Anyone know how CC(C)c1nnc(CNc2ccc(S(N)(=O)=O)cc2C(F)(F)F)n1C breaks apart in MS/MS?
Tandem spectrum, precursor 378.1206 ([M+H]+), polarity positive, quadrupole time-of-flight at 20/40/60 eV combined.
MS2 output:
378.121  100;
138.103  49;
297.133  41;
313.128  23;
126.104  22;
111.080  14;
358.116  10;
124.088  9;
233.020  8;
277.127  8;
110.072  6;
338.109  3;
84.082  3;
361.094  2;
206.009  2
Ion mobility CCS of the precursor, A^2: 186.5
